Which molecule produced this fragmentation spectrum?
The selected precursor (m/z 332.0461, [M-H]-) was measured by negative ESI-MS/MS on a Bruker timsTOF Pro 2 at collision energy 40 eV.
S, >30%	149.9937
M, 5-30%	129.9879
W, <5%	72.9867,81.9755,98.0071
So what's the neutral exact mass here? 333.0530. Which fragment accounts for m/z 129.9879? C3HFN3S-. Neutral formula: C11H13F2N5OS2. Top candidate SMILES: CCN(CCc1nccs1)C(=O)Nc1nnc(C(F)F)s1. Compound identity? 1-[5-(difluoromethyl)-1,3,4-thiadiazol-2-yl]-3-ethyl-3-[2-(1,3-thiazol-2-yl)ethyl]urea.
